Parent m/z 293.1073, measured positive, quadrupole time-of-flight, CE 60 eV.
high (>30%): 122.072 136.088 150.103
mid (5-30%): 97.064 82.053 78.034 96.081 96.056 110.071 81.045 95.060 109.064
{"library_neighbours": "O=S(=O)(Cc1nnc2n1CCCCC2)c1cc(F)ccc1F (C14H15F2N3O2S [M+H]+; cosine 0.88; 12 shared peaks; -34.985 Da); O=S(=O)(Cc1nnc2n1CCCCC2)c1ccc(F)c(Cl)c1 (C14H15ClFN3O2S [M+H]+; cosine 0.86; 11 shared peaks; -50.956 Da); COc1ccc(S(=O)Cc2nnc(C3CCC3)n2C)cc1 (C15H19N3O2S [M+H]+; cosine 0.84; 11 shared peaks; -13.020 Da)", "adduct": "[M+H]+", "neutral_mass": "292.0994", "formula": "C13H16N4O2S", "fragments": "150.103 C8H12N3+, 136.088 C7H10N3+, 122.072 C6H8N3+, 110.071 C5H8N3+, 96.056 C4H6N3+, 78.034 C5H4N+", "rdbe": "8", "smiles": "O=S(=O)(Cc1nnc2n1CCCCC2)c1ccccn1"}
